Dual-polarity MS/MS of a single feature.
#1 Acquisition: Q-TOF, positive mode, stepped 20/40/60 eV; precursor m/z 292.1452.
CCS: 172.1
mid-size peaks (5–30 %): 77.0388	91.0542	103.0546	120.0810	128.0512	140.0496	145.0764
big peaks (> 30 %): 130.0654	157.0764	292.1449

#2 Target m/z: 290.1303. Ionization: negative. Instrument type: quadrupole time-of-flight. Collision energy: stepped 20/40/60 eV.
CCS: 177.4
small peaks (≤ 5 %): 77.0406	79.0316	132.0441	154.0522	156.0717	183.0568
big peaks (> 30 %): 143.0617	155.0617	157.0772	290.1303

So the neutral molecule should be 291.1379 from 292.1452 as [M+H]+, 291.1376 from 290.1303 as [M-H]-.
formula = C18H17N3O
fragments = from the [M-H]- precursor, 183.0568 C11H7N2O-, 157.0772 C10H9N2-, 155.0617 C10H7N2-, 143.0617 C9H7N2-, 132.0441 C8H6NO-
smiles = c1cccc(NC(=O)Cn2cc(-c3ccccc3)cn2)c1C
